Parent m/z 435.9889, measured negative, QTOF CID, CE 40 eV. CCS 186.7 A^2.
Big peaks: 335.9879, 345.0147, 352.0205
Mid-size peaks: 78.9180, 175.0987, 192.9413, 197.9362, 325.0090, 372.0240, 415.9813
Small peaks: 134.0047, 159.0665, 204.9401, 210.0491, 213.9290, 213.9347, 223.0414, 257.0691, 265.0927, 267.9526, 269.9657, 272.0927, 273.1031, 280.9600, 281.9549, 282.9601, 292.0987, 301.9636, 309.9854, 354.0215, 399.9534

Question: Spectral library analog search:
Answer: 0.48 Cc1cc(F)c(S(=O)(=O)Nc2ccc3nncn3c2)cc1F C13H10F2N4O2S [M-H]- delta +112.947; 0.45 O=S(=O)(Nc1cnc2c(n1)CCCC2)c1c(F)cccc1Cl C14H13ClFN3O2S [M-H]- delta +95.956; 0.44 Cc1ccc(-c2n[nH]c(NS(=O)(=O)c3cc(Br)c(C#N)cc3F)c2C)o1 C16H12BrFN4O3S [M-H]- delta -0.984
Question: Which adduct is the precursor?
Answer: [M-H]-
Question: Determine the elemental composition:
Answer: C16H13BrFN5O2S
Question: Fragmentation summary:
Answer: 415.9813 C16H11BrN5O2S-, 197.9362 C7H2BrFN-, 78.9180 Br-
Question: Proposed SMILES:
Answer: N(c1ccc2nnc(C(C)C)n2c1)S(=O)(=O)c1cc(Br)c(C#N)cc1F
